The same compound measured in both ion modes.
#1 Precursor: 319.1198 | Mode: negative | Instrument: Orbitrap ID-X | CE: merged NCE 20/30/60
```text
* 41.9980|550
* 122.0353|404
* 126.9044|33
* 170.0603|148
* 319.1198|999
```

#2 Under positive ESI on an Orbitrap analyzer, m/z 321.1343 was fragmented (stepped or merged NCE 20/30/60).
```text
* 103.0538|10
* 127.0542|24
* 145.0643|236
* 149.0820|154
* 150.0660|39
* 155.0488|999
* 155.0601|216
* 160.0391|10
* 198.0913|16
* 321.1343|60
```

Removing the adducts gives 320.1271 from 319.1198 as [M-H]-, 320.1270 from 321.1343 as [M+H]+.
Question: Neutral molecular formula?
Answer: C18H16N4O2
Question: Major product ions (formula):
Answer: from the [M+H]+ precursor, 155.0488 C11H7O+; 150.0660 C7H8N3O+; 149.0820 C7H9N4+
Question: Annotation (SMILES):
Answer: O=C(NCCNC(=O)c1cnccn1)c1ccc2ccccc2c1
